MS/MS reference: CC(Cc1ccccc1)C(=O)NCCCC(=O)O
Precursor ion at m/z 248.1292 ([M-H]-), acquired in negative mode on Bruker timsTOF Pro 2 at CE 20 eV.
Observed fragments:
30-100%:
248.1301 [C14H18NO3-]	204.1400 [C13H18NO-]	102.0565 [C4H8NO2-]	162.0931 [C10H12NO-]
5-30%:
230.1195 [C14H16NO2-]	145.0660 [C10H9O-]
0-5%:
202.1241 [C13H16NO-]	84.0459 [C4H6NO-]	117.0711 [C9H9-]
CCS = 162.2
